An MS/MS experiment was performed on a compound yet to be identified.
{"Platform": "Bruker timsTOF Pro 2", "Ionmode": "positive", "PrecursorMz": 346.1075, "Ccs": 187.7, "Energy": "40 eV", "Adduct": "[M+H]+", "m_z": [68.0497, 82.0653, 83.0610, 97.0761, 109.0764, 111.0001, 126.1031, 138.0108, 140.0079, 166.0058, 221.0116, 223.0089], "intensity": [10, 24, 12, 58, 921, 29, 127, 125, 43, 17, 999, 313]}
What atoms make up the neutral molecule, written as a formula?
C16H16ClN5O2
Structure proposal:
Cn1nccc1CCNC(=O)c1nn(-c2ccc(Cl)cc2)cc1O
